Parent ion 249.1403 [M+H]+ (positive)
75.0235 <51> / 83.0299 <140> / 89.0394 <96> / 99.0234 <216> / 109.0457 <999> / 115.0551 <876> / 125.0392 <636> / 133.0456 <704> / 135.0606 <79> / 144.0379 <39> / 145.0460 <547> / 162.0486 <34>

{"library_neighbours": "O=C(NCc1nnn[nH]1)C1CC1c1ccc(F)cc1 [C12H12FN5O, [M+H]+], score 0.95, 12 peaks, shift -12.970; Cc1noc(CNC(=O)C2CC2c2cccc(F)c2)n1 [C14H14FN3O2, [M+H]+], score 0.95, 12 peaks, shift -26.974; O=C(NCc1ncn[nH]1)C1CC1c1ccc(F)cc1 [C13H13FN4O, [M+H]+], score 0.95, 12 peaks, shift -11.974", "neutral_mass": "248.1325", "candidate_formulas": "C14H17FN2O (+2.1 ppm), C17H16N2 (+6.8 ppm), C14H20N2S (-6.8 ppm), C9H20N4O2S (+9.4 ppm); 10 CHNOPSFCl formulas within 10 ppm", "formula": "C14H17FN2O", "diagnostic_ions": "109.0457 = fluorobenzyl", "smiles": "NC1CCN(C(=O)C2CC2c2cccc(F)c2)C1", "instrument": "Bruker timsTOF Pro 2", "collision_energy": "60 eV", "ccs": "159.8"}
